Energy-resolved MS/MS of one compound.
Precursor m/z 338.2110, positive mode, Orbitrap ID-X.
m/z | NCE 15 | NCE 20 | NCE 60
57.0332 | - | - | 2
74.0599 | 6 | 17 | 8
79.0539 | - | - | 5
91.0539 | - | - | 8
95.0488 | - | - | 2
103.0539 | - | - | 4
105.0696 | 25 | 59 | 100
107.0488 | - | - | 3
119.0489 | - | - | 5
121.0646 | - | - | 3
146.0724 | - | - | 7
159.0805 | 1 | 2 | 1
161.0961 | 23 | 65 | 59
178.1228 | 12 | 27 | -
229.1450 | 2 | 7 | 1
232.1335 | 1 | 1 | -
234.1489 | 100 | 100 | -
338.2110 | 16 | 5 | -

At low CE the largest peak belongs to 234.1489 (C14H20NO2+); by high CE, 105.0696 (C8H9+) is largest.
Identify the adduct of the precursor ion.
[M+H]+
Which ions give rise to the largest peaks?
234.1489 C14H20NO2+; 178.1228 C11H16NO+; 161.0961 C11H13O+; 105.0696 C8H9+; 74.0599 C3H8NO+
Neutral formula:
C22H27NO2
2D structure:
CCC(=O)N(C1CCc2c(cccc2OC)C1)C(C)c1ccccc1
